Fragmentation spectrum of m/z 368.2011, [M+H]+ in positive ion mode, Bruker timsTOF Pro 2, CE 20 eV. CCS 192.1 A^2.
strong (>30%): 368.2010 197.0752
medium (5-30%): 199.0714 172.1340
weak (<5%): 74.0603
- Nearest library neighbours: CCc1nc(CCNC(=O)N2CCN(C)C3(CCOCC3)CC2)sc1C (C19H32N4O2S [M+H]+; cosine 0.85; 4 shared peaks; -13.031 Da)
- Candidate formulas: C18H29N3O3S (+2.3 ppm), C17H31ClFNO4 (+3.4 ppm), C16H26FN7S (-4.4 ppm); 44 CHNOPSFCl formulas within 10 ppm
- What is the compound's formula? C18H29N3O3S
- Top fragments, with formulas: 197.0752 C9H13N2OS+; 172.1340 C9H18NO2+
- Identify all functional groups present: urea, thiazole
- Molecular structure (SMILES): N1(C(=O)NCCc2csc(C(C)C)n2)CCOC2(CCOCC2)CC1
